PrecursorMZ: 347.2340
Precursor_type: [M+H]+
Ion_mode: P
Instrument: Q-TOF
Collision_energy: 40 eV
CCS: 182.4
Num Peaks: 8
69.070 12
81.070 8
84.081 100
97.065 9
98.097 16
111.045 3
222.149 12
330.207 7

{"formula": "C20H30N2O3", "smiles": "CCOc1ccccc1OC1CCN(C(=O)C2(CN)CCCC2)CC1"}
